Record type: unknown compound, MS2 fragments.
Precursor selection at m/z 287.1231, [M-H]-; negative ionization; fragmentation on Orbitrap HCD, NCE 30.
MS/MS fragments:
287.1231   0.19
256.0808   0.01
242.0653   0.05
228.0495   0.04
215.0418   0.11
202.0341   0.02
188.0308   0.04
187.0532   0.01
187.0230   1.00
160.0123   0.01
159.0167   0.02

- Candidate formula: C11H15F3N6
- Canonical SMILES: CCN(C)CCNc1ccc2nnc(C(F)(F)F)n2n1
